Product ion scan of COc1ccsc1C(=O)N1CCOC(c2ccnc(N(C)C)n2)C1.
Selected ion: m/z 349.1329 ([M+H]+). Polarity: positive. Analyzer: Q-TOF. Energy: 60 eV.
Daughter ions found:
(82.9955,2) = C4H3S+
(85.0112,3) = C4H5S+
(97.0769,3)
(97.9826,10)
(110.9902,4) = C5H3OS+
(113.0059,3) = C5H5OS+
(122.0719,4) = C6H8N3+
(124.0879,6) = C6H10N3+
(124.9932,7)
(125.9775,56)
(138.1034,3) = C7H12N3+
(140.0168,4) = C6H6NOS+
(141.0009,100) = C6H5O2S+
(166.0982,8) = C8H12N3O+
(169.0199,12)
(184.0436,3) = C8H10NO2S+
CCS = 178.8
